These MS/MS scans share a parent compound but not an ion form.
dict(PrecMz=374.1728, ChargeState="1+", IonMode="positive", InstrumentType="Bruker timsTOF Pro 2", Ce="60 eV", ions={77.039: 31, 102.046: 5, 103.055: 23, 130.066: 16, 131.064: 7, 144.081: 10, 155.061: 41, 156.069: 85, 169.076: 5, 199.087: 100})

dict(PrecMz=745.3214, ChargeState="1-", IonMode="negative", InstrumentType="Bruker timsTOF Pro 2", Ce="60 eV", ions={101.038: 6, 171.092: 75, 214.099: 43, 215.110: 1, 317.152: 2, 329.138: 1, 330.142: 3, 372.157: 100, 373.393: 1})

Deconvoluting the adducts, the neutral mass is 373.1655 from 374.1728 as [M+H]+, 373.1643 from 745.3214 as [2M-H]-.
Question: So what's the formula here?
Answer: C20H19N7O
Question: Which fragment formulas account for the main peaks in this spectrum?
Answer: from the [M+H]+ precursor, 199.087 C12H11N2O+, 169.076 C11H9N2+, 156.069 C10H8N2+, 155.061 C10H7N2+, 77.039 C6H5+
Question: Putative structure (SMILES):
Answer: Cc1ccc(-n2nc(C(=O)NC(c3ccccc3)c3nnn[nH]3)cc2C)cc1
